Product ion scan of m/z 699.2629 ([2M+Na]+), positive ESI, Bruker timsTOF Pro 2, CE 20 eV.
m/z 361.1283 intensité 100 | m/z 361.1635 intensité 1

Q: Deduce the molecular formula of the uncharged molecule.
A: C18H18N4O3
